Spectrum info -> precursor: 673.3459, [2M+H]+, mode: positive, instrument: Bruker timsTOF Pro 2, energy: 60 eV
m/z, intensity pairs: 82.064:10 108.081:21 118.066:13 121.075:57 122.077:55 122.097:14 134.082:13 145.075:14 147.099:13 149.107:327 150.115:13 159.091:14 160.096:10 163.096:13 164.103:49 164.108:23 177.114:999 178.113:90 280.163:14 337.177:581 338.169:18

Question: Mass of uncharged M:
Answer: 336.1699
Question: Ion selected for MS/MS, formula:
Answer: C36H41N12O2+
Question: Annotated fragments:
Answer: 337.177 C18H21N6O+; 177.114 C9H13N4+; 121.075 C7H9N2+
Question: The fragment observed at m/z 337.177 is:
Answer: C18H21N6O+
Question: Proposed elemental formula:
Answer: C18H20N6O
Question: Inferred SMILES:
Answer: Cc1ccc(-c2noc(CN3CCn4c(nnc4C4CC4)C3)n2)cc1
